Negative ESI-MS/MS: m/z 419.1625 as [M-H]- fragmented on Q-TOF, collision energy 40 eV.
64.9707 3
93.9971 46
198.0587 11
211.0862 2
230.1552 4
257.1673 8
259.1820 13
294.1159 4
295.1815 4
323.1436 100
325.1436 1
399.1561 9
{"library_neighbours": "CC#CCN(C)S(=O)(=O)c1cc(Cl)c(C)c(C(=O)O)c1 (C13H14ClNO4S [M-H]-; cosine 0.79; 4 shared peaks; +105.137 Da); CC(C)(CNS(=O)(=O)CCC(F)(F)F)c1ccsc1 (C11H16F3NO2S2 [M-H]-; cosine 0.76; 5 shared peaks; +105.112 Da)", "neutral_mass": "420.1694", "candidate_formulas": "C19H27F3N2O3S (+0.8 ppm), C27H29ClS (+4.6 ppm), C15H23F3N8OS (+7.2 ppm); 171 CHNOPSFCl formulas within 10 ppm", "formula": "C19H27F3N2O3S", "neutral_losses": "FH (hydrogen fluoride) to 399.1561", "smiles": "CNS(=O)(=O)c1cc(C(=O)N(CCC(F)(F)F)C2CCCCC2)cc(C)c1C"}
